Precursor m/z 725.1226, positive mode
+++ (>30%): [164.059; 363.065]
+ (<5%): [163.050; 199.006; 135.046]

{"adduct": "[2M+H]+", "neutral_mass": "362.0573", "formula": "C16H14N2O6S", "fragments": "199.006 C8H7O4S+, 163.050 C8H7N2O2+", "smiles": "c1(S(=O)(=O)Nc2ccc3c(c2)NC(=O)CO3)ccc2c(c1)OCCO2", "instrument": "Bruker timsTOF Pro 2", "collision_energy": "20/40/60 eV combined", "ccs": "255.3"}
